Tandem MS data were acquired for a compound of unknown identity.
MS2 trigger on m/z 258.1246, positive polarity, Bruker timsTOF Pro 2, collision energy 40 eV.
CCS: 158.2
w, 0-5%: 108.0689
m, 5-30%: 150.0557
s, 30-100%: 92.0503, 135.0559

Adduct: [M+H]+
Neutral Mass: 257.1164
Precursor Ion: C14H16N3O2+
Fragments: 150.0557 C8H8NO2+; 135.0559 C7H7N2O+; 108.0689 C6H8N2+; 92.0503 C6H6N+
Formula: C14H15N3O2
Rdbe: 9
Groups: amide, pyridine
Smiles: Cc1cccc(NC(=O)c2noc3c2CCCC3)n1
